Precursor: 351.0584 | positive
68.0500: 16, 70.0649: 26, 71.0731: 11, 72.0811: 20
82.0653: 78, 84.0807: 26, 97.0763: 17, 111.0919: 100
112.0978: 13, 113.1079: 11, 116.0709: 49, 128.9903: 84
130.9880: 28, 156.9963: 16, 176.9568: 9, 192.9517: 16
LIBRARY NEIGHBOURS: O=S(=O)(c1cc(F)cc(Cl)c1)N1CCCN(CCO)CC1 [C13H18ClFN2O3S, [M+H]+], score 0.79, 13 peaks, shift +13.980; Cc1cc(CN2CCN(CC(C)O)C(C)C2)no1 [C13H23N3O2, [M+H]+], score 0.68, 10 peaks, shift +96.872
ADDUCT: [M+H]+
CANDIDATE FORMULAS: C13H16ClFN2O4S (+2.3 ppm), C11H7FN8O5 (-3.5 ppm), C13H10F4N2O5 (-4.2 ppm), C18H10N2O6 (-7.9 ppm), C17H16FO3PS (-8.7 ppm); 139 CHNOPSFCl formulas within 10 ppm
FORMULA: C13H16ClFN2O4S
SMILES: O=C(O)CN1CCCN(S(=O)(=O)c2cccc(Cl)c2F)CC1
INSTRUMENT: Bruker timsTOF Pro 2
COLLISION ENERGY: 60 eV
CCS: 173.1
